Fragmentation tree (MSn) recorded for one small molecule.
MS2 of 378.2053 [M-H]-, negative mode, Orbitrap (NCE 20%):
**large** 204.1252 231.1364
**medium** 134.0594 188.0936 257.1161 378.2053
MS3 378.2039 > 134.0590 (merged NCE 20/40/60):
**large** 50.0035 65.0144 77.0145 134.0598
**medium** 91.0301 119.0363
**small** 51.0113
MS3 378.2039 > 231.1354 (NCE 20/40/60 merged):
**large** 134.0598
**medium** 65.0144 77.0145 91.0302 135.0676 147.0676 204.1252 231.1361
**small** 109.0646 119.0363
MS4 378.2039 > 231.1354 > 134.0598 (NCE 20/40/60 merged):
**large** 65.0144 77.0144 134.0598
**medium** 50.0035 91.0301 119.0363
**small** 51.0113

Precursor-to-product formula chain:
C20H24N7O- -(C14H18N3O)-> C6H6N4-
C20H24N7O- -(C9H9NO)-> C11H15N6- -(C5H9N2)-> C6H6N4-
FORMULA: C20H25N7O
SMILES: CCc1ccc(NC(=O)N2CCN(c3cnn4c(CC)nnc4c3)CC2)cc1
NAME: 4-{3-ETHYL-[1,2,4]TRIAZOLO[4,3-B]PYRIDAZIN-7-YL}-N-(4-ETHYLPHENYL)PIPERAZINE-1-CARBOXAMIDE
